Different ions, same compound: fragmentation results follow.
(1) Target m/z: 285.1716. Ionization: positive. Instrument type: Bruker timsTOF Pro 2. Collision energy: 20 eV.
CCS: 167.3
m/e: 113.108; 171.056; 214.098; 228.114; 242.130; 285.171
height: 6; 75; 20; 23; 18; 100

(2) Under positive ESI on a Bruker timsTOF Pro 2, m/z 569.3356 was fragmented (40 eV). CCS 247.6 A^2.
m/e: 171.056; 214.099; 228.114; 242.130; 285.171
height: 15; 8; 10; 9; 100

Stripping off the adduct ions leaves 284.1643 from 285.1716 as [M+H]+; 284.1642 from 569.3356 as [2M+H]+.
1. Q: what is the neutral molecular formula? C16H20N4O
2. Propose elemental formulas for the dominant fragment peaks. from the [2M+H]+ precursor, 285.171 C16H21N4O+; 242.130 C14H16N3O+; 228.114 C13H14N3O+; 214.099 C12H12N3O+; 171.056 C10H7N2O+
3. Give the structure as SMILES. CC1CN(C)CCN1C(=O)c1ccn(-c2ccccc2)n1
